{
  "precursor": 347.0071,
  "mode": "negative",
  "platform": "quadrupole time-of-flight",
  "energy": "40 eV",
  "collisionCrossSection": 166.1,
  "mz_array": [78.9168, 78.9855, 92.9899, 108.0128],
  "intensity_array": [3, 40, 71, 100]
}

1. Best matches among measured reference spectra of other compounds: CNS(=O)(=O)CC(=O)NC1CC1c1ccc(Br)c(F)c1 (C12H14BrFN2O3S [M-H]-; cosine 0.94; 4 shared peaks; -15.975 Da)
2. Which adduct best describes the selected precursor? [M-H]-
3. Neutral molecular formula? C12H17BrN2O3S
4. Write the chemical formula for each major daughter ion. 108.0128 C2H6NO2S-, 92.9899 CH3NO2S-, 78.9855 CH3O2S-
5. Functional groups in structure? amide; sulfonamide; benzene ring; aryl bromide
6. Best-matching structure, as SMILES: CNS(=O)(=O)CC(=O)NC(C)Cc1ccccc1Br
7. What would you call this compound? N-[1-(2-bromophenyl)propan-2-yl]-2-(methylsulfamoyl)acetamide
